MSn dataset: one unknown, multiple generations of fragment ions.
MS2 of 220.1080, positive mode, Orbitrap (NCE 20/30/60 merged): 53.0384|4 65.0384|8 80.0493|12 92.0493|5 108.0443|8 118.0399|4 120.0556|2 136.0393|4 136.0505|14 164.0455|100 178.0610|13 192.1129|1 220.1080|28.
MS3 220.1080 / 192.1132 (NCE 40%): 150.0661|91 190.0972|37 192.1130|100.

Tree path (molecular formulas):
C11H14N3O2+, minus CO gives C10H14N3O+
{"adduct": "[M+H]+", "formula": "C11H13N3O2", "smiles": "C(=O)(O)c1cnc2c(cnn2C(C)CC)c1", "name": "1-(butan-2-yl)-1H-pyrazolo[3,4-b]pyridine-5-carboxylic acid"}
